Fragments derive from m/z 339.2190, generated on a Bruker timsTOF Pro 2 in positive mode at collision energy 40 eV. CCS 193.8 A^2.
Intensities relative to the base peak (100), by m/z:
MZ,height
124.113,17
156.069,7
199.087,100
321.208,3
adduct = [M+H]+
formula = C20H26N4O
smiles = Cc1ccc(-n2nc(C(=O)NC3CC3C3CCNCC3)cc2C)cc1
